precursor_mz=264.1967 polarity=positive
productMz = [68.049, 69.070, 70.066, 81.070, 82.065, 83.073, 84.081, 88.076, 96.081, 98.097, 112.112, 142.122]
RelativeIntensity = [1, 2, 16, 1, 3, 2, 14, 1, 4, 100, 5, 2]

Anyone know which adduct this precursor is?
[M+H]+
Computed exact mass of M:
263.1885
Which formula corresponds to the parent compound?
C16H25NO2
Which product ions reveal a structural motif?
84.081 = tetrahydropyridinium (piperidine type)
Which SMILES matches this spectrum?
C1CN(CCCO)CCC1Oc1c(C)cccc1C
Instrument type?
Bruker timsTOF Pro 2
Energy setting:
60 eV
CCS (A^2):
166.2
